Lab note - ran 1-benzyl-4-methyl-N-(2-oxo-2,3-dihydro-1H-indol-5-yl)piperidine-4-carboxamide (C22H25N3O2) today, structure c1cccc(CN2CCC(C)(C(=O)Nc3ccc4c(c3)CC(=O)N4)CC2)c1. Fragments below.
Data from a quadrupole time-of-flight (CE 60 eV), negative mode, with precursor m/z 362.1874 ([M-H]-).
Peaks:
{119.062, 23} [C7H7N2-]|{119.069, 3}|{130.030, 15} [C8H4NO-]|{145.041, 7} [C8H5N2O-]|{146.048, 40} [C8H6N2O-]|{147.056, 72} [C8H7N2O-]|{159.056, 4} [C9H7N2O-]|{173.036, 100} [C9H5N2O2-]|{174.077, 3}|{213.068, 7} [C12H9N2O2-]|{215.083, 20} [C12H11N2O2-]|{270.124, 9} [C15H16N3O2-]|{346.155, 4} [C21H20N3O2-]|{362.187, 6} [C22H24N3O2-]
